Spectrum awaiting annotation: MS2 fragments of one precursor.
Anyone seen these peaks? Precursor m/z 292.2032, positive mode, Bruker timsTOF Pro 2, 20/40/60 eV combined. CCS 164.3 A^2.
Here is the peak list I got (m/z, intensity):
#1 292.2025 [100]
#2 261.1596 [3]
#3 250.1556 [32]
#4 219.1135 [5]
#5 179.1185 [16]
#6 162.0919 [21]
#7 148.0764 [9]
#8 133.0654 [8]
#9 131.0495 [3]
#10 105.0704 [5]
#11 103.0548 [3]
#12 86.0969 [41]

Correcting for [M+H]+, the parent compound comes out at 292.2032 - 1.0073 = 291.1959 Da.
10 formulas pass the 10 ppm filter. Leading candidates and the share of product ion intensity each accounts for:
C16H25N3O2 +4.3 ppm, 100%
C11H26ClN7 +7.2 ppm, 94%
C9H22FN9O +9.6 ppm, 78%
C16H25N3O2 explains the most fragment signal, so it is taken as the formula (+4.3 ppm, 6 rings plus double bonds).
Can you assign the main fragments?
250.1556 C13H20N3O2+, loss of propene (C3H6)
179.1185 C10H15N2O+, loss of C6H11NO
162.0919 C10H12NO+, loss of C6H14N2O
148.0764 C9H10NO+, loss of C7H16N2O
133.0654 C9H9O+, loss of C7H17N3O
105.0704 C8H9+, loss of C8H17N3O2
86.0969 C5H12N+, loss of C11H14N2O2
Parts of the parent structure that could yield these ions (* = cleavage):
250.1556 *N(C)CC(=O)NCCc1cccc(C(=O)NC)c1
179.1185 *NCCc1cccc(C(=O)NC)c1
162.0919 *CCc1cccc(C(=O)NC)c1
148.0764 *Cc1cccc(C(=O)NC)c1
We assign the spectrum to N-methyl-3-(2-{2-[methyl(propan-2-yl)amino]acetamido}ethyl)benzamide, formula C16H25N3O2, SMILES CNC(=O)c1cccc(CCNC(=O)CN(C)C(C)C)c1.
